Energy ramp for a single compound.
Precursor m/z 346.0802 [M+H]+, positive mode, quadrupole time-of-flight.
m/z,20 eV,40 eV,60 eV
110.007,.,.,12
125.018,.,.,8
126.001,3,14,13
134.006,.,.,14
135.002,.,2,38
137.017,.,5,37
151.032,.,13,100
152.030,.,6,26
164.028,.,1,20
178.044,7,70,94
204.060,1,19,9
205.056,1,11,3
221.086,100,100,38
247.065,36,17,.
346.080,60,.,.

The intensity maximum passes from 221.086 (C10H13N4S+) at low energy to 151.032 (C7H7N2S+) at high energy.
Q: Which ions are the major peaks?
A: 247.065 C11H11N4OS+; 221.086 C10H13N4S+; 204.060 C10H10N3S+; 178.044 C8H8N3S+; 164.028 C7H6N3S+; 151.032 C7H7N2S+; 137.017 C6H5N2S+; 135.002 C6H3N2S+
Q: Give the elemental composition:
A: C15H15N5OS2
Q: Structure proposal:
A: O=C(Nc1ccsc1)N1CCN(c2ncnc3sccc23)CC1
